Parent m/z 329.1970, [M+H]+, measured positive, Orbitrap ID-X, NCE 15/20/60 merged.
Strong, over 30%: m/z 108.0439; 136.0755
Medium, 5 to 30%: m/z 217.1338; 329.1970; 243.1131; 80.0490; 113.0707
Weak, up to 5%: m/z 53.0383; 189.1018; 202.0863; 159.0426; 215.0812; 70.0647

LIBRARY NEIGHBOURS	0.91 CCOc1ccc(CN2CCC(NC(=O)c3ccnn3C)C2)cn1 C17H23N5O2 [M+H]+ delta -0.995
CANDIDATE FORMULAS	C18H24N4O2 (-0.6 ppm), C13H27F3N4S (-3.4 ppm), C17H28O6 (+3.5 ppm), C12H30Cl2N6 (-3.6 ppm), C15H30F2O3S (+4.1 ppm); 16 CHNOPSFCl formulas within 5 ppm
FORMULA	C18H24N4O2
FRAGMENTS	136.0755 C8H10NO+, 113.0707 C5H9N2O+, 108.0439 C6H6NO+, 80.0490 C5H6N+, 53.0383 C4H5+
SMILES	c1nc(OCC)ccc1CN1CCN(C(=O)c2cccn2C)CC1
NAME	1-[(6-ETHOXYPYRIDIN-3-YL)METHYL]-4-(1-METHYL-1H-PYRROLE-2-CARBONYL)PIPERAZINE
